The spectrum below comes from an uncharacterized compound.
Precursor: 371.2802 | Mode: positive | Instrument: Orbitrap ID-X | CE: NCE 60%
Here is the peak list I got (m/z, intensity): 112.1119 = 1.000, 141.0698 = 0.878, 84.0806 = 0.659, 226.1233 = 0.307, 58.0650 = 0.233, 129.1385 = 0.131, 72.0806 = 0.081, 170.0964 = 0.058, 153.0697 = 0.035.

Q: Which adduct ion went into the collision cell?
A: [M+H]+
Q: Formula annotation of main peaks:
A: 141.0698 C11H9+, 112.1119 C7H14N+, 84.0806 C5H10N+
Q: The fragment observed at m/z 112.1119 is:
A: C7H14N+
Q: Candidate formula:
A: C22H34N4O
Q: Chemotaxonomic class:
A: Benzenoids > Naphthalenes
Q: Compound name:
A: Naspm
Q: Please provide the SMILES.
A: NCCCNCCCCNCCCNC(=O)Cc1cccc2ccccc12
